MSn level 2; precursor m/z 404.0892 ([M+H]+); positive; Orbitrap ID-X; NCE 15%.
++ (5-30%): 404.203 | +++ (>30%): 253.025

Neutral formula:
C16H16F3N3O4S
SMILES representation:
COC(=O)C(NC(=O)COc1ccccc1)(Nc1nc(C)cs1)C(F)(F)F
